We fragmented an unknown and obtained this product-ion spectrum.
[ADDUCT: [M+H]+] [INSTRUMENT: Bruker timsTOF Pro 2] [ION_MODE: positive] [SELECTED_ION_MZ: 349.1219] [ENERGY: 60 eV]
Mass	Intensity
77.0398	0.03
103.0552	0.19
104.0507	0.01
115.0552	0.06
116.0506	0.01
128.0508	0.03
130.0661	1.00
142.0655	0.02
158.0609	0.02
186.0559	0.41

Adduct [M+H]+ -> M = 349.1219 - 1.0073 = 348.1146 Da
Mass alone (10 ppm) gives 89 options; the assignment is C17H20N2O4S, error +0.7 ppm, RDBE 9.
Proposed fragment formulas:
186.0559 C11H8NO2+, loss of C6H13NO2S
130.0661 C9H8N+, loss of C8H13NO4S
77.0398 C6H5+, loss of C11H16N2O4S; phenyl
Parts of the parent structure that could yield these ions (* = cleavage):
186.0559 *C(=O)c1c(O)nc2ccccc2c1C
Output: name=4-(2-hydroxy-4-methylquinoline-3-carbonyl)-7-methyl-1lambda6,4-thiazepane-1,1-dione; formula=C17H20N2O4S; smiles=Cc1c(C(=O)N2CCC(C)S(=O)(=O)CC2)c(O)nc2ccccc12
